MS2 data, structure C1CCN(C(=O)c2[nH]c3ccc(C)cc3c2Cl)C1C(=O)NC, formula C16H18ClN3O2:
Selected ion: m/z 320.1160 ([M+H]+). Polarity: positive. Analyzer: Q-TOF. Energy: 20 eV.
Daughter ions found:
```text
70.0650 | 5
127.0889 | 2
129.1026 | 16
155.0817 | 7
192.0215 | 99
193.0165 | 4
261.0787 | 100
289.0743 | 17
289.0845 | 3
```
CCS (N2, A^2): 173.2
